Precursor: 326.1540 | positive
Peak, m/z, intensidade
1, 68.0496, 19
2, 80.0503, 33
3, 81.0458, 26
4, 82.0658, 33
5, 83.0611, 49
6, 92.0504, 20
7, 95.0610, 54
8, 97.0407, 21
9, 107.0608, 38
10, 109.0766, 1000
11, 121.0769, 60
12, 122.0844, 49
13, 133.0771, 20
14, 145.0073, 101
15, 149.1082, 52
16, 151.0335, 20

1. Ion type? [M+H]+
2. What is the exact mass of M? 325.1460
3. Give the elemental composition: C15H23N3O3S
4. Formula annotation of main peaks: 145.0073 C4H5N2O2S+, 121.0769 C7H9N2+, 109.0766 C6H9N2+
5. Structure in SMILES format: Cn1cc(S(=O)(=O)N2CC3(CCOC3)C2)c(C2CCCC2)n1
6. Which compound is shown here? 2-[(3-cyclopentyl-1-methyl-1H-pyrazol-4-yl)sulfonyl]-6-oxa-2-azaspiro[3.4]octane
7. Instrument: Bruker timsTOF Pro 2
8. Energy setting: 60 eV
9. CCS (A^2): 182.1
